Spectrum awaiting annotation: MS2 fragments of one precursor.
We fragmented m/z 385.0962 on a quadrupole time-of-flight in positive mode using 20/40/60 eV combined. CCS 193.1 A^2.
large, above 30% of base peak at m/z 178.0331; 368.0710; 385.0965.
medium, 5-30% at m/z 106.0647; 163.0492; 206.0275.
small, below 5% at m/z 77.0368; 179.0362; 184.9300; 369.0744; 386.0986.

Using [M+H]+, the arithmetic 385.0962 - 1.0073 gives 384.0889 Da for M.
Neutral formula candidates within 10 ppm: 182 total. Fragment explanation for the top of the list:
C18H16N4O4S -0.8 ppm, 98%
C21H12F4N2O +0.9 ppm, 98%
C16H10F2N8O2 -1.4 ppm, 98%
C19H9FN8O +1.5 ppm, 98%
Although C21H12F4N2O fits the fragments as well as C18H16N4O4S does, the formula is C18H16N4O4S (-0.8 ppm, RDBE 13).
Consistent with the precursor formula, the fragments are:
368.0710 C18H14N3O4S+, loss of ammonia (H3N)
206.0275 C10H8NO2S+, loss of C8H9N3O2
178.0331 C9H8NOS+, loss of C9H9N3O3
163.0492 C8H7N2O2+, loss of C10H10N2O2S
Answer: C18H16N4O4S, NC(=O)c1c(NC(=O)COC(=O)c2ccn3ccnc3c2)sc2c1CCC2
